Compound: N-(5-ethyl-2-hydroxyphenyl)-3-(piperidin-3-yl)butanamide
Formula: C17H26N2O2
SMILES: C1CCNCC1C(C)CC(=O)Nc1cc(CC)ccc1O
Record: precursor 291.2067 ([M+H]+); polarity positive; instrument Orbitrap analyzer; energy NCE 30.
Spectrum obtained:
291.207 5
273.196 10
154.123 100
138.091 3
110.096 60
